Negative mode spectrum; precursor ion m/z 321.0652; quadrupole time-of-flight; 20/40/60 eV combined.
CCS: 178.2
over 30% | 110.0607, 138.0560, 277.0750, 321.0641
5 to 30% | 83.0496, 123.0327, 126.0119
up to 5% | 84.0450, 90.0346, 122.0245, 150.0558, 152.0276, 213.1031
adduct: [M-H]-
formula: C15H15ClN2O4
fragments: 277.0750 C14H14ClN2O2-, 138.0560 C7H8NO2-, 110.0607 C6H8NO-
neutral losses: CO2 (carbon dioxide) to 277.0750
smiles: N(C(=O)C1(C(=O)O)CC1)C1CCN(c2ccccc2Cl)C1=O
name: 1-{[1-(2-chlorophenyl)-2-oxopyrrolidin-3-yl]carbamoyl}cyclopropane-1-carboxylic acid
